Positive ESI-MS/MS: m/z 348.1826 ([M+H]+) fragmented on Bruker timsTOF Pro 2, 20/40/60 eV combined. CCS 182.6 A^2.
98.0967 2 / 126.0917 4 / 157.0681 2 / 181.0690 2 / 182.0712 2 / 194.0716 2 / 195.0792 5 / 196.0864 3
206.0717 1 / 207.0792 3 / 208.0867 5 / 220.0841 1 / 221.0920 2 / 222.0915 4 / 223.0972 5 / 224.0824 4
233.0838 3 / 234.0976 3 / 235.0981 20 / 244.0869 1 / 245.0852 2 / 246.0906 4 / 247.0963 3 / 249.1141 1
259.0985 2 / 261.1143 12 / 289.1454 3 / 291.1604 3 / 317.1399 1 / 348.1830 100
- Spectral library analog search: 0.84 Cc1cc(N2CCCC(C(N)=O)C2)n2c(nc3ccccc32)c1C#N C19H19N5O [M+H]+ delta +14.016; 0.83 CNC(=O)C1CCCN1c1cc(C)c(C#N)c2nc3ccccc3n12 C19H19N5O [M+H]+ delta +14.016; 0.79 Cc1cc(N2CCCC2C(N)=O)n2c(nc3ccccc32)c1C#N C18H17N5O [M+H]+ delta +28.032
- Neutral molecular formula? C20H21N5O
- What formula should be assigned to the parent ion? C20H22N5O+
- Tentative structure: c12ccccc1nc1c(C#N)c(C)cc(N3CCCC(C(=O)NC)C3)n12
